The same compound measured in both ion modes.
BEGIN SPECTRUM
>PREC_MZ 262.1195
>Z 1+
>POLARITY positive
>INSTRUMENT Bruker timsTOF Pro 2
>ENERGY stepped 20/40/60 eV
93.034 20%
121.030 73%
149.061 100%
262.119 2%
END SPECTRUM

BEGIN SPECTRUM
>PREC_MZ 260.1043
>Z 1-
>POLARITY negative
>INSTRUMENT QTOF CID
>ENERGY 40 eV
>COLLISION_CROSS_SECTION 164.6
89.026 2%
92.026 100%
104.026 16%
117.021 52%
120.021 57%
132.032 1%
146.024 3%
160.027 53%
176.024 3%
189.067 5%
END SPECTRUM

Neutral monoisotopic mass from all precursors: 261.1122 from 262.1195 as [M+H]+, 261.1116 from 260.1043 as [M-H]-.
1. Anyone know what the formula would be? C13H15N3O3
2. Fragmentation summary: from the [M-H]- precursor, 146.024 C8H4NO2-; 120.021 C5H2N3O-; 117.021 C7H3NO-; 92.026 C4H2N3-
3. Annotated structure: CCOc1ccc(C(=O)Nc2nonc2CC)cc1
4. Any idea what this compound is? 4-ethoxy-N-(4-ethyl-1,2,5-oxadiazol-3-yl)benzamide
